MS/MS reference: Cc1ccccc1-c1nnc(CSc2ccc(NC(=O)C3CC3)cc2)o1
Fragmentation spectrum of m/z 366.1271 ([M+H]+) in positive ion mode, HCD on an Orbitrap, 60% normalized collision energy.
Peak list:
69.0331 <9> C4H5O+
91.0539 <14> C7H7+
94.0648 <3> C6H8N+
109.0645 <3>
115.0540 <16>
117.0696 <9>
119.0489 <100>
124.0213 <7> C6H6NS+
125.0291 <13> C6H7NS+
130.0650 <9> C9H8N+
131.0602 <3> C8H7N2+
132.0680 <2> C8H8N2+
138.0370 <6> C7H8NS+
145.0759 <3> C9H9N2+
174.0789 <16> C10H10N2O+
175.0451 <4> C10H9NS+
